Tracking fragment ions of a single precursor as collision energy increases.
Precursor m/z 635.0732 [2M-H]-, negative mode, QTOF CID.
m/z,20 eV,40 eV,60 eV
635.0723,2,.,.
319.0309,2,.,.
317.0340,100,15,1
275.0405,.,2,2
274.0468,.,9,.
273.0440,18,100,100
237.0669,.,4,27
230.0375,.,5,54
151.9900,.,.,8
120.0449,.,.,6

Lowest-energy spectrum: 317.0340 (C15H10ClN2O4-) on top. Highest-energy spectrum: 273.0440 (C14H10ClN2O2-) on top.
fragments	317.0340 C15H10ClN2O4-; 273.0440 C14H10ClN2O2-; 237.0669 C14H9N2O2-; 230.0375 C13H9ClNO-
formula	C15H11ClN2O4
smiles	c1(C(=O)O)cc(NC(=O)c2cccc(C(N)=O)c2)ccc1Cl
